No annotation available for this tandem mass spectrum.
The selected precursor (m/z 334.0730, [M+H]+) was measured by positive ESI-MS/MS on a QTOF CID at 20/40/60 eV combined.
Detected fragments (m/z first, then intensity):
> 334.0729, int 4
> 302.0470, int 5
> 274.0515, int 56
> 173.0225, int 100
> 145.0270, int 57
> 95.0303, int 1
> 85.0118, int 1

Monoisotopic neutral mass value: 333.0646. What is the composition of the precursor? C14H15F3NO3S+. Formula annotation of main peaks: 302.0470 C13H11F3NO2S+; 274.0515 C12H11F3NOS+; 145.0270 C7H4F3+. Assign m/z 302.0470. C13H11F3NO2S+. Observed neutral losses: CH4O (methanol) to 302.0470. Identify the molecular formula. C14H14F3NO3S. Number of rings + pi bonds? 7. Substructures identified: ester; amide; methoxy; thioether; benzene ring; trifluoromethyl. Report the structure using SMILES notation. COC(=O)C1(NC(=O)c2ccc(C(F)(F)F)cc2)CCSC1.
